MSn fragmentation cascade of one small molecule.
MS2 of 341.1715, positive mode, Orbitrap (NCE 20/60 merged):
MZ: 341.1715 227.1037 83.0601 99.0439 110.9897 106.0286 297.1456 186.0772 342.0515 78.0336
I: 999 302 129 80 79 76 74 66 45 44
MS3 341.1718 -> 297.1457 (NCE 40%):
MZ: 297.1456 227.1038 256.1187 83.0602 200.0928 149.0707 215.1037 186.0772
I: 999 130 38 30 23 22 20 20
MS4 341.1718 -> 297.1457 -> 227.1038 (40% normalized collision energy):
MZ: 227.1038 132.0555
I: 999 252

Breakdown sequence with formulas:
C17H21N6O2+ -(C2H4O)-> C15H17N6O+ -(C4H6O)-> C11H11N6+
1. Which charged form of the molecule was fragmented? [M+H]+
2. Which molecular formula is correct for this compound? C17H20N6O2
3. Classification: Organoheterocyclic compounds / Azaspirodecane derivatives
4. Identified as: 8-[7-(2-methyl-1H-imidazol-1-yl)pyrazolo[1,5-a]pyrimidin-5-yl]-1,4-dioxa-8-azaspiro[4.5]decane
5. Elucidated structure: Cc1nccn1-c1cc(N2CCC3(CC2)OCCO3)nc2ccnn12
